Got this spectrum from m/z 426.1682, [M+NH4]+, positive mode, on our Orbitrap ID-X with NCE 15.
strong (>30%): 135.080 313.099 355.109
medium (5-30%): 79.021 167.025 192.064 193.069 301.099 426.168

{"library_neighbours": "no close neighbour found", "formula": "C21H25ClO6", "precursor_ion": "C21H29ClNO6+", "fragments": "355.109 C21H20ClO3+; 313.099 C19H18ClO2+; 135.080 C9H11O+", "groups": "alcohol; benzene ring; aryl chloride", "name": "Dapagliflozin", "smiles": "CCOc1ccc(Cc2cc(C3OC(CO)C(O)C(O)C3O)ccc2Cl)cc1"}
